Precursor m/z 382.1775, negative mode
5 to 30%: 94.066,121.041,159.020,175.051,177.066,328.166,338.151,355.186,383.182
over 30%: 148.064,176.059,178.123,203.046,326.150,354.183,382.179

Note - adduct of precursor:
[M-H]-
MONOISOTOPIC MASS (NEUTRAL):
383.1845
Formula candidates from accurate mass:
C21H25N3O4 (+0.7 ppm), C17H29F3NO3P (+2.8 ppm), C14H30FN5O2S2 (+6.0 ppm); 69 CHNOPSFCl formulas within 10 ppm
Molecular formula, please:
C21H25N3O4
Can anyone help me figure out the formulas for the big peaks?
354.183 C20H24N3O3-; 203.046 C10H7N2O3-; 176.059 C9H8N2O2-
Top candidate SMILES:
Cc1cc(C(=O)Nc2ccc3c(c2)NC(=O)C(C)O3)c(C)n1C1CCOCC1
Which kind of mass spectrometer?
Bruker timsTOF Pro 2
CE:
40 eV
CCS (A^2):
189.8
